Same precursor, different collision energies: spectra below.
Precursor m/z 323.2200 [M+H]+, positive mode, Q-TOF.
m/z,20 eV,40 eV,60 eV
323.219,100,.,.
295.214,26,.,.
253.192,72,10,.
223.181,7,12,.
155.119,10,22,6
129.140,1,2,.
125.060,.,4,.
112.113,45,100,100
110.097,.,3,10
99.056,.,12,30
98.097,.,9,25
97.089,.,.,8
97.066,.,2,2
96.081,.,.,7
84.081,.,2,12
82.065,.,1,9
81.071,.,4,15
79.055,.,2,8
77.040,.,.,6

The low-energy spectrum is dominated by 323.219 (C15H27N6O2+), the high-energy spectrum by 112.113 (C7H14N+).
Q: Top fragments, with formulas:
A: 253.192 C14H25N2O2+, 223.181 C13H23N2O+, 155.119 C8H15N2O+, 112.113 C7H14N+, 99.056 C4H7N2O+, 98.097 C6H12N+, 84.081 C5H10N+, 81.071 C6H9+
Q: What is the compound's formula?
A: C15H26N6O2
Q: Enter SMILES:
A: CC1CCC(CNC(=O)CC2(n3cnnn3)CCOCC2)N1C
Q: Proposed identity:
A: N-{[(2S,5S)-1,5-dimethylpyrrolidin-2-yl]methyl}-2-[4-(1H-1,2,3,4-tetrazol-1-yl)oxan-4-yl]acetamide
